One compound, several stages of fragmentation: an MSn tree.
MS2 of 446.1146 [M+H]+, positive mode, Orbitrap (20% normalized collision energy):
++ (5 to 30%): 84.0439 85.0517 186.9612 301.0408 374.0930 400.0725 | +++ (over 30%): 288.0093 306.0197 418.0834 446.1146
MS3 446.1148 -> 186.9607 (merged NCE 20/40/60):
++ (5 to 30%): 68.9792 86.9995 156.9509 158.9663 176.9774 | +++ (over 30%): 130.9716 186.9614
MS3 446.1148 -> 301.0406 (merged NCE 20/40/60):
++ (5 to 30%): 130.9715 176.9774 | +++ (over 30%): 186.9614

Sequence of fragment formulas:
C18H25ClN3O6S+ -(C11H21N3O4)-> C7H4ClO2S+
C18H25ClN3O6S+ -(C6H11NO3)-> C12H14ClN2O3S+
{"formula": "C18H24ClN3O6S", "smiles": "CCOC(=O)N1CCN(C(=O)c2ccc(Cl)c(S(=O)(=O)N3CCOCC3)c2)CC1"}
